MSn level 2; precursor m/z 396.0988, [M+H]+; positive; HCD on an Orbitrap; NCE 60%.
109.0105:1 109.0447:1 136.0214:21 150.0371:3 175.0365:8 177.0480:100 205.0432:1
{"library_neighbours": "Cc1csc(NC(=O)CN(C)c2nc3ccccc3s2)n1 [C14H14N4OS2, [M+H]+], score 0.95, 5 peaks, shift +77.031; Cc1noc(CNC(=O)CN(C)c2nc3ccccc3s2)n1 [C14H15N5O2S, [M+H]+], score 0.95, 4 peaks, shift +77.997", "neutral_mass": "395.0915", "formula": "C18H16F3N3O2S", "precursor_ion": "C18H17F3N3O2S+", "groups": "amide; benzene ring; thiazole; trifluoromethyl", "smiles": "CN(CC(=O)NCc1ccc(OC(F)(F)F)cc1)c1nc2ccccc2s1"}
